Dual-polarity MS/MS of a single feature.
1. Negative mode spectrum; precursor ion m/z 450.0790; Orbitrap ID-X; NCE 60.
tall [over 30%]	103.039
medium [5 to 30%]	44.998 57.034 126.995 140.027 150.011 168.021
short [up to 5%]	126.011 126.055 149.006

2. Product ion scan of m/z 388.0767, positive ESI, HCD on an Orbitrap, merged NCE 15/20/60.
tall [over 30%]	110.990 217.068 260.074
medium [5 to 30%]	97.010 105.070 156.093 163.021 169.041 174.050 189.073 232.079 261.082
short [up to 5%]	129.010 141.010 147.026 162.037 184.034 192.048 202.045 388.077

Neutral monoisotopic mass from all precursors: 405.0808 from 450.0790 as [M+HCOO]-; 405.0800 from 388.0767 as [M+H-H2O]+.
FORMULA	C20H20ClNO4S
FRAGMENTS	from the [M+H-H2O]+ precursor, 261.082 C14H15NO2S+, 260.074 C14H14NO2S+, 232.079 C13H14NOS+, 163.021 C9H7OS+, 105.070 C8H9+
SMILES	c1sccc1-c1ccc(C(O)CNC(=O)C(C)(C)Oc2ccc(Cl)cc2)o1
